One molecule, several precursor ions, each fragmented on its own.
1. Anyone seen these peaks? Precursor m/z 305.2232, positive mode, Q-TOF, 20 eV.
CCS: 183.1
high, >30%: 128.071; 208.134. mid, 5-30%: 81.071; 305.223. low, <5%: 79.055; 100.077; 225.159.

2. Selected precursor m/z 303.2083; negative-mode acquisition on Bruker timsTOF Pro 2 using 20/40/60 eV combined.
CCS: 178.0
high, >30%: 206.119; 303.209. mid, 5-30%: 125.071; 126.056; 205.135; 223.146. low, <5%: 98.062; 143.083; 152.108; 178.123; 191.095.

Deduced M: 304.2159 from 305.2232 as [M+H]+; 304.2156 from 303.2083 as [M-H]-.
1. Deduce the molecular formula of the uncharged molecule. C18H28N2O2
2. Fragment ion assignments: from the [M+H]+ precursor, 208.134 C12H18NO2+, 128.071 C6H10NO2+, 81.071 C6H9+
3. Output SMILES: CC(C(=O)NC1C=CCCC1)C(C)C(=O)NC1C=CCCC1
